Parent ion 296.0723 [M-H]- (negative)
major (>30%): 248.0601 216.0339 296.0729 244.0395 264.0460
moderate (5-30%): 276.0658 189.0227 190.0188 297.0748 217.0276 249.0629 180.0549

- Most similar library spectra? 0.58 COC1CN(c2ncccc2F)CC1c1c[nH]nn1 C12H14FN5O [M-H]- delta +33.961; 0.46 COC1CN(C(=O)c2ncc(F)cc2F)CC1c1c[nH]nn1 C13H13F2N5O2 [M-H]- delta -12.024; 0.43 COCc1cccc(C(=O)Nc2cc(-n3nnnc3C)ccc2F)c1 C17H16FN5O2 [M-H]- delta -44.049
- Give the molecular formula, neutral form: C12H13ClFN5O
- Which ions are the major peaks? 276.0658 C12H11ClN5O-, 264.0460 C11H8ClFN5-, 244.0395 C11H7ClN5-
- Give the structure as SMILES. COC1CN(c2ncc(Cl)cc2F)CC1c1c[nH]nn1
- MS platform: Bruker timsTOF Pro 2
- Collision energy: 20 eV
- Collision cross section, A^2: 170.1
